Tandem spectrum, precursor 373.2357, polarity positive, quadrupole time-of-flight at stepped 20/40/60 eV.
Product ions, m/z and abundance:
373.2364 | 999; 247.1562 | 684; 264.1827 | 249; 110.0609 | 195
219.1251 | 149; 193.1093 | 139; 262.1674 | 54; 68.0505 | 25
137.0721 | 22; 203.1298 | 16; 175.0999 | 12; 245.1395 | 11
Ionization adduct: [M+H]+. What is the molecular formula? C19H28N6O2. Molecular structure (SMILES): Cc1noc(C)c1CNC1CCCN(c2cc(N3CCOCC3)ncn2)C1.
